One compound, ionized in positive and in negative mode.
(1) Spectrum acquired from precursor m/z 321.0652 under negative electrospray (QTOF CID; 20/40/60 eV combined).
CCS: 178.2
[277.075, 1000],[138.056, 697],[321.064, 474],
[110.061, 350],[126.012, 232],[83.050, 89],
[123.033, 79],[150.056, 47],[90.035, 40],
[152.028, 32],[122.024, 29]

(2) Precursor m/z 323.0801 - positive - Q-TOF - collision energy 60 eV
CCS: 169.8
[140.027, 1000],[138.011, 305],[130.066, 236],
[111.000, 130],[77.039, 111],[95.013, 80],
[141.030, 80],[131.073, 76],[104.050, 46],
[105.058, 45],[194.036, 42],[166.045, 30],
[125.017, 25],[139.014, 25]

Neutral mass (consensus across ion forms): 322.0725 from 321.0652 as [M-H]-; 322.0728 from 323.0801 as [M+H]+
Neutral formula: C15H15ClN2O4
Major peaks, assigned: from the [M+H]+ precursor, 140.027 C7H7ClN+, 138.011 C7H5ClN+, 130.066 C9H8N+, 111.000 C6H4Cl+, 77.039 C6H5+
Annotation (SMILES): O=C1C(NC(=O)C2(C(=O)O)CC2)CCN1c1ccccc1Cl
